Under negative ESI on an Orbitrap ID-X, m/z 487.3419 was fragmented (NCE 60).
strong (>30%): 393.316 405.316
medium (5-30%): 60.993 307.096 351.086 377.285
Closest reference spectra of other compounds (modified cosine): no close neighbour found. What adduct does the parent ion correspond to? [M-H]-. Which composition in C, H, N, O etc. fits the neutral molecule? C30H48O5. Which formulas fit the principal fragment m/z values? 405.316 C29H41O-, 393.316 C28H41O-, 377.285 C27H37O-. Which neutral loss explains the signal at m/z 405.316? CH6O4. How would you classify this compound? Lipids and lipid-like molecules / Prenol lipids. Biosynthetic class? Terpenoids; Triterpenoids; Oleanane triterpenoids. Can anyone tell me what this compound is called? Caulophyllogenin. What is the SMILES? CC1(C)CCC2(C(=O)O)C(O)CC3(C)C(=CCC4C5(C)CCC(O)C(C)(CO)C5CCC43C)C2C1.
